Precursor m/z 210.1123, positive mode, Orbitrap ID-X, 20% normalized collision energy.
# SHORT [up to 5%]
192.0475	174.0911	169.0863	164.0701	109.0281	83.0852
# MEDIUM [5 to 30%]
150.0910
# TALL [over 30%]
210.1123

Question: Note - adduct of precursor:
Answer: [M+H]+
Question: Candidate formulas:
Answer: C9H17F2NS (+0.2 ppm), C11H15NO3 (-0.8 ppm), C6H16ClN5O (+3.3 ppm), C5H16N5O2P (+4.1 ppm)
Question: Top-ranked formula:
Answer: C11H15NO3
Question: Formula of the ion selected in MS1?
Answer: C11H16NO3+
Question: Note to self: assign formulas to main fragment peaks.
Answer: 150.0910 C9H12NO+
Question: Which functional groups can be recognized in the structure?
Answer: carboxylic acid
Question: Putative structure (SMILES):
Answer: Cc1onc(C2CCCCC2)c1C(=O)O
Question: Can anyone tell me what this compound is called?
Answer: 3-cyclohexyl-5-methyl-1,2-oxazole-4-carboxylic acid
